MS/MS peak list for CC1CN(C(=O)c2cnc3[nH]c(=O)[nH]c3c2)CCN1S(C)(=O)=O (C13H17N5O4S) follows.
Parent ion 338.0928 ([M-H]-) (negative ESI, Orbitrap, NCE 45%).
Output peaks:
93.9963=2%
120.0119=3%
134.0355=5%
147.0433=2%
189.0411=3%
203.0568=7%
217.0724=11%
244.0832=3%
258.0989=100%
260.1145=6%
338.0923=18%
